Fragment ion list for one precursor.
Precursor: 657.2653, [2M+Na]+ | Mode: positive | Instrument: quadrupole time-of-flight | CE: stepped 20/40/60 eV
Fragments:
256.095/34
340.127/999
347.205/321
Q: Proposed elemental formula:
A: C16H19N3O4
Q: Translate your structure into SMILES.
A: Cc1ccc(OCC(=O)N2CCOC(c3noc(C)n3)C2)cc1
